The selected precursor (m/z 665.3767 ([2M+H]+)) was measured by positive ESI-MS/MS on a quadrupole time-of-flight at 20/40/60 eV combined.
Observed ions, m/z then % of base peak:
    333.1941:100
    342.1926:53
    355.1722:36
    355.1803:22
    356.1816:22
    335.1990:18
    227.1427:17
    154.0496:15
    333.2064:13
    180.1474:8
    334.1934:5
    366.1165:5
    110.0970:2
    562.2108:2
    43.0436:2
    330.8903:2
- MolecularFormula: C17H24N4O3
- Top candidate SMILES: C1CCCCC1Cc1cc(NC(=O)CCN2C(=O)CCC2=O)[nH]n1
